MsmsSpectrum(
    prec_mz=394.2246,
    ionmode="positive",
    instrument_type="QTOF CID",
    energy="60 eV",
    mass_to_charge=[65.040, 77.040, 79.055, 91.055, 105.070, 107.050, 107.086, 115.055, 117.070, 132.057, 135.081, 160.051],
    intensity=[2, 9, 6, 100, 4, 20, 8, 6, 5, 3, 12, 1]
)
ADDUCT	[M+H]+
NEUTRAL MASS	393.2165
FORMULA	C22H27N5O2
FRAGMENTS	135.081 C9H11O+; 107.050 C7H7O+; 91.055 C7H7+
GROUPS	amide, tertiary amine, benzene ring, pyridine, piperazine, imidazole
SMILES	CCOc1ccccc1CN1CCN(C(=O)c2ccnc3c2ncn3C)C(C)C1
